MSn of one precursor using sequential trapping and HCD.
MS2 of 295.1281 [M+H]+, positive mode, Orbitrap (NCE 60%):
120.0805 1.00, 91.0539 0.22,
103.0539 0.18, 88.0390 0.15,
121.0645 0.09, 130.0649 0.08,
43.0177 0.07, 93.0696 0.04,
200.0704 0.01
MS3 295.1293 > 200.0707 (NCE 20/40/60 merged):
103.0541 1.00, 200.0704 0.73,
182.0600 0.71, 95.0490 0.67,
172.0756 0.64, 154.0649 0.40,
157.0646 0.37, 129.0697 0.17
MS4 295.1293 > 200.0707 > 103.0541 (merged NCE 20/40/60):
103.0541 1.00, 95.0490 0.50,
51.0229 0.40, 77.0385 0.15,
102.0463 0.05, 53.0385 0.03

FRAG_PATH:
C14H19N2O5+ -(C2H9NO3)-> C12H10NO2+ -(C4H3NO2)-> C8H7+
Proposed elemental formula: C14H18N2O5
So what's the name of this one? aspartame
SMILES: COC(=O)C(Cc1ccccc1)NC(=O)C(N)CC(=O)O
